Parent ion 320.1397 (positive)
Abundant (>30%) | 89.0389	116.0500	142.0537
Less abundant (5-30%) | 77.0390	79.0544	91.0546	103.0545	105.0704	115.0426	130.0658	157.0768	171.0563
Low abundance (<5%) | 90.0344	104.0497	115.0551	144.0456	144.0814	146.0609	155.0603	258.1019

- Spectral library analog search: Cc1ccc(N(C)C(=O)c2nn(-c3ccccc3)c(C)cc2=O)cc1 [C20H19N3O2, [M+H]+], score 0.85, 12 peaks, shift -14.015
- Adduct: [M+H]+
- Empirical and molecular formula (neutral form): C19H17N3O2
- Are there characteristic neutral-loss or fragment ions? 77.0390 = phenyl
- Deduced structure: c1(NC(=O)c2nn(-c3ccccc3)ccc2=O)cc(C)ccc1C
- Which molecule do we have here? N-(2,5-dimethylphenyl)-4-oxo-1-phenyl-1,4-dihydropyridazine-3-carboxamide
- Which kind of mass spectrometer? Bruker timsTOF Pro 2
- Collision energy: 60 eV
- Collision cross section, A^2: 179.1
